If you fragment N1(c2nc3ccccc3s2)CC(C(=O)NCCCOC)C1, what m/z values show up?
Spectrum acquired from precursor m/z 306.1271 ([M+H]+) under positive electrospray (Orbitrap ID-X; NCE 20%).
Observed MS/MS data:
strong (>30%): 306.1271
medium (5-30%): 163.0322 112.0754
weak (<5%): 278.0954 144.1016 109.0443
